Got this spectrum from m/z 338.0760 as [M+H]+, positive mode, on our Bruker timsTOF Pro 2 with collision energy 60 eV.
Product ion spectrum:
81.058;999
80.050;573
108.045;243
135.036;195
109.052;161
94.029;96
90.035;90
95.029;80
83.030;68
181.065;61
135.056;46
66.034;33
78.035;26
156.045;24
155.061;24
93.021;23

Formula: C15H10F3N3O3
Rdbe: 11
Groups: benzene ring; pyridine; trifluoromethyl
Smiles: Cn1c(-c2nc(-c3ccccc3OC(F)(F)F)no2)cccc1=O
